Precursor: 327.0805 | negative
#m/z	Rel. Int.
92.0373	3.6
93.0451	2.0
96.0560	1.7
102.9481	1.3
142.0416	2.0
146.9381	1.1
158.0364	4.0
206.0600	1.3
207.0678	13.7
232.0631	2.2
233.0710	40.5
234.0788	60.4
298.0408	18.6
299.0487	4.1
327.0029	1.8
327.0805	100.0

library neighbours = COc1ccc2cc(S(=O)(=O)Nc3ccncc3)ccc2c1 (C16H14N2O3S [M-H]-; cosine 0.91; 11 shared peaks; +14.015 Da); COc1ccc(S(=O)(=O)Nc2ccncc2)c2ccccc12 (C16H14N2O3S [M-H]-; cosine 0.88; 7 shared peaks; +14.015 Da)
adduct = [M-H]-
formula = C17H16N2O3S
fragments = 299.0487 C15H11N2O3S-; 298.0408 C15H10N2O3S-; 92.0373 C5H4N2-
smiles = c1c(OCC)ccc2cc(S(=O)(=O)Nc3ccncc3)ccc12
instrument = Orbitrap ID-X
collision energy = stepped or merged NCE 20/45/60
